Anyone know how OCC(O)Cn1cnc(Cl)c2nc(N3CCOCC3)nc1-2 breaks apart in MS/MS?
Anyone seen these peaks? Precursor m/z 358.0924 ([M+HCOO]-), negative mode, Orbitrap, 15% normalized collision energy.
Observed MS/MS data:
```
44.9976 ... 100,
238.0490 ... 40,
282.0752 ... 40 (C11H13ClN5O2-),
312.0858 ... 8 (C12H15ClN5O3-),
358.0913 ... 24
```
